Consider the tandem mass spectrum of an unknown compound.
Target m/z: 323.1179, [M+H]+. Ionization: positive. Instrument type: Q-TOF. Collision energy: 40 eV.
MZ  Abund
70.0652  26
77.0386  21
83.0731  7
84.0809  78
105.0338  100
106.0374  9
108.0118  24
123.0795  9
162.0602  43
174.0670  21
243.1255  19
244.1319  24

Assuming [M+H]+, what neutral mass results? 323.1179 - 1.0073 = 322.1106 Da.
Mass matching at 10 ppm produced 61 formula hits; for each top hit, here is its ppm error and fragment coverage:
C11H19FN4O4S -1.5 ppm, 100%
C14H18N4O3S +2.1 ppm, 100%
C11H16F2N4O5 +5.4 ppm, 100%
Fragment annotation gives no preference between C14H18N4O3S and C11H16F2N4O5; C14H18N4O3S is the formula (+2.1 ppm, RDBE 8).
With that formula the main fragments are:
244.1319 C13H16N4O+, loss of CH3O2S
243.1255 C13H15N4O+, loss of CH4O2S
174.0670 C9H8N3O+, loss of C5H11NO2S
162.0602 C6H12NO2S+, loss of C8H7N3O
108.0118 C2H6NO2S+, loss of C12H13N3O
84.0809 C5H10N+, loss of C9H9N3O3S
83.0731 C5H9N+, loss of C9H10N3O3S
77.0386 C6H5+, loss of C8H14N4O3S; phenyl
70.0652 C4H8N+, loss of C10H11N3O3S; pyrrolinium (proline/pyrrolidine immonium)
Fragment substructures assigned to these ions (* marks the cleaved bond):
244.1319 *N1CCCC1CNc1noc(-c2ccccc2)n1
243.1255 *N1CCCC1CNc1noc(-c2ccccc2)n1
174.0670 *CNc1noc(-c2ccccc2)n1
162.0602 *CC1CCCN1S(C)(=O)=O
Pretty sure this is CS(=O)(=O)N1CCCC1CNc1noc(-c2ccccc2)n1 - formula checks out as C14H18N4O3S.
